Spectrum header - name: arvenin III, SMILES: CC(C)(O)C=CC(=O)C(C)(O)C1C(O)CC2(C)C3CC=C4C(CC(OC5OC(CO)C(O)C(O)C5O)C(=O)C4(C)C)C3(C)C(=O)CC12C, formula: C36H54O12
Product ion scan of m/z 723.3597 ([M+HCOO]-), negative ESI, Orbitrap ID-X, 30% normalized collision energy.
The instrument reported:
Abundant, > 30 %: 59.0135 [C2H3O2-], 71.0135 [C3H3O2-], 87.0084 [C3H3O3-], 89.0241 [C3H5O3-], 101.0241 [C4H5O3-], 113.0241 [C5H5O3-], 119.0347 [C4H7O4-], 161.0453 [C6H9O5-], 413.2321 [C25H33O5-]
Less abundant, 5–30 %: 159.0295 [C6H7O5-], 165.0916 [C10H13O2-], 191.1068 [C12H15O2-]
